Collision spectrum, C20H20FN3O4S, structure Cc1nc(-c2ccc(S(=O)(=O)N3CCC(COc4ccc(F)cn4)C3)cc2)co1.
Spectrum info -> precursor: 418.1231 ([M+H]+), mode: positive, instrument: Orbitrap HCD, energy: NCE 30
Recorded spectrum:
{"mz": [222.022, 305.095, 251.048, 186.066, 82.065, 418.122, 174.055, 179.098, 158.060, 114.035, 259.055], "RelativeIntensity": [100, 29, 26, 14, 13, 10, 7, 5, 5, 2, 2]}
